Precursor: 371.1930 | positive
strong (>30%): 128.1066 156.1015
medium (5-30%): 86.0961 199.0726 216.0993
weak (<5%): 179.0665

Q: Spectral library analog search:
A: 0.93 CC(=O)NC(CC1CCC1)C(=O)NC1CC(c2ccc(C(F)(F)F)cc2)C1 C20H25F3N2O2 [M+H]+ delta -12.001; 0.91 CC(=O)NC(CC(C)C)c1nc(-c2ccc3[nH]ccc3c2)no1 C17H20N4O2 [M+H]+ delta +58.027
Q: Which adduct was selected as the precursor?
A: [M+H]+
Q: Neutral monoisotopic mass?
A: 370.1868
Q: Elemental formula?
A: C19H25F3N2O2
Q: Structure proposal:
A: c1(C2CC(NC(=O)C(NC(C)=O)C(C)CC)C2)ccc(C(F)(F)F)cc1
Q: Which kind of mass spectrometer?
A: Orbitrap ID-X
Q: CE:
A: NCE 20
